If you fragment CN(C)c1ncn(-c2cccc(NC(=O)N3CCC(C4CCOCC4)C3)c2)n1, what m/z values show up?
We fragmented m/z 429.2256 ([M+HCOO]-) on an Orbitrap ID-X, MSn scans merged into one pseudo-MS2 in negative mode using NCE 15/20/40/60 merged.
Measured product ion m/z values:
383.2199:100[C20H27N6O2-] 158.0357:92 41.9983:24[CNO-] 115.0302:15[C7H3N2-] 228.0888:13[C11H10N5O-] 44.9977:11 65.0144:6[C3HN2-] 156.0327:4
